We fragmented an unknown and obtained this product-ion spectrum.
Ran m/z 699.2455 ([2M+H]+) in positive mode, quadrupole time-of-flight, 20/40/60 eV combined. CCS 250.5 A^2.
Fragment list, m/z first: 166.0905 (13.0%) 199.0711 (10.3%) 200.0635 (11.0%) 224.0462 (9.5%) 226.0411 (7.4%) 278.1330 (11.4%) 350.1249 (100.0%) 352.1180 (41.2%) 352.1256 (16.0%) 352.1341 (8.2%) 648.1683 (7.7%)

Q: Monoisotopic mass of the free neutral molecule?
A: 349.1193
Q: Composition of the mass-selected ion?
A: C34H41Cl2N6O6+
Q: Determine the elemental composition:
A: C17H20ClN3O3
Q: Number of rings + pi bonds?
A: 9
Q: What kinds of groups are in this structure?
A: urea; benzene ring; morpholine; aryl chloride
Q: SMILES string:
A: CC(C)c1cc(NC(=O)N2CCOC(c3cccc(Cl)c3)C2)no1
